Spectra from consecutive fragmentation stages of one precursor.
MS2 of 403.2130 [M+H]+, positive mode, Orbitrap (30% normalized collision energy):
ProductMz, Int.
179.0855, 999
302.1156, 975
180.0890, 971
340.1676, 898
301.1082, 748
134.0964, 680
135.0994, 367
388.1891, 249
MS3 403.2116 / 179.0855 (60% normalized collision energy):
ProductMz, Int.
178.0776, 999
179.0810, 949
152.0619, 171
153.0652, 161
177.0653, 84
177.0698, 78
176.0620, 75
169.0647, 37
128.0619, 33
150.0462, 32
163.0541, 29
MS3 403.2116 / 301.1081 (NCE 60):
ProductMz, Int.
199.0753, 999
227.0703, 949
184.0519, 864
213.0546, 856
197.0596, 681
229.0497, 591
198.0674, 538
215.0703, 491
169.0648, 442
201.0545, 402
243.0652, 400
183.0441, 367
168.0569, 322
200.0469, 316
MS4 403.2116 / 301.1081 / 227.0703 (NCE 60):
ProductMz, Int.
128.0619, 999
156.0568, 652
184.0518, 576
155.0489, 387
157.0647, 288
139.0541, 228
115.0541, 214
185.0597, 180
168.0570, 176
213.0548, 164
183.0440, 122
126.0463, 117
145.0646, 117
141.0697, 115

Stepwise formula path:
C23H31O6+, minus C6H14O gives C17H17O5+
Top-ranked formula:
C23H30O6
Can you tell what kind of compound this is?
Tannins / Hydrolyzable tannins
Annotated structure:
COc1cc2c(c(O)c1OC)-c1c(cc(OC)c(OC)c1OC)CC(C)C(C)C2
Record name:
Schisanhenol
